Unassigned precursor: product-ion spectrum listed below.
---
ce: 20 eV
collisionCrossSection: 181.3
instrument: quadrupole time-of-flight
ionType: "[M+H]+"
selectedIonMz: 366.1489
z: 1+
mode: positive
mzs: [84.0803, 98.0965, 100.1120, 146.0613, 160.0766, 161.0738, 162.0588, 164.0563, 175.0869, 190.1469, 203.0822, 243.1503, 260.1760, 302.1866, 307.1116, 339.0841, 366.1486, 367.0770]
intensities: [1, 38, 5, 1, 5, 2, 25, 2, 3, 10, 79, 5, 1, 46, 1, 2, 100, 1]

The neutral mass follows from [M+H]+ as 366.1489 - 1.0073 = 365.1416 Da.
Q: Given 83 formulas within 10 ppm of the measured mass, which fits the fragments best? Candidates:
C10H23N9O2S2 0.0 ppm, 90%
C9H25ClFN7O3S +1.1 ppm, 93%
C17H23N3O4S +1.9 ppm, 98%
C15H28NO5PS -2.6 ppm, 94%
C13H27F3NO3PS +4.1 ppm, 99%
Equal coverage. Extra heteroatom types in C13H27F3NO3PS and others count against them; C17H23N3O4S stands (+1.9 ppm, RDBE 8).
Interpreting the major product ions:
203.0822 C11H11N2O2+, loss of C6H13NO2S
162.0588 C6H12NO2S+, loss of C11H12N2O2
160.0766 C10H10NO+, loss of C7H14N2O3S
100.1120 C6H14N+, loss of C11H10N2O4S
98.0965 C6H12N+, loss of C11H12N2O4S
Substructure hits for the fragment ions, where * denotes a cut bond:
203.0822 *Nc1ccc(C2CC(=O)NC(=O)C2)cc1
162.0588 *S(=O)(=O)N1CCCC(C)C1
100.1120 *N1CCCC(C)C1
98.0965 *N1CCCC(C)C1
With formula C17H23N3O4S, the structure that explains the spectrum is c1cc(NS(=O)(=O)N2CCCC(C)C2)ccc1C1CC(=O)NC(=O)C1.
